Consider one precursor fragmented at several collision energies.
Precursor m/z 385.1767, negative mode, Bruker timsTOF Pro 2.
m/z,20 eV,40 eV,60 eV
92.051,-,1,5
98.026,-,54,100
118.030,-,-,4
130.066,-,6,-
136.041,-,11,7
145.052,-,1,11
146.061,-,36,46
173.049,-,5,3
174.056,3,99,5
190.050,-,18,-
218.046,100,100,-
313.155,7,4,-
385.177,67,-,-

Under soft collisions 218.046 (C11H8NO4-) leads; under hard collisions 98.026 (C4H4NO2-) leads.
adduct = [M-H]-
fragments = 218.046 C11H8NO4-, 190.050 C10H8NO3-, 174.056 C10H8NO2-, 136.041 C7H6NO2-, 98.026 C4H4NO2-
formula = C21H26N2O5
smiles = CC(OC(=O)c1cccc(N2C(=O)CCC2=O)c1)C(=O)NCC1CCCCC1
